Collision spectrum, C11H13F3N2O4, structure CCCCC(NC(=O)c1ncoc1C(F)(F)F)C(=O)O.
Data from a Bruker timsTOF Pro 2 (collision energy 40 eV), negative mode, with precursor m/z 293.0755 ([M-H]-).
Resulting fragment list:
# W (0-5%)
201.0832, 181.0811, 166.0179, 161.0711, 144.0123, 132.0327, 124.0078, 119.0245, 65.9990
# M (5-30%)
209.0720, 180.0695, 137.0157, 136.0018, 118.0108, 108.0085, 106.0674, 104.0382, 82.0668
# S (30-100%)
133.0773, 88.0013
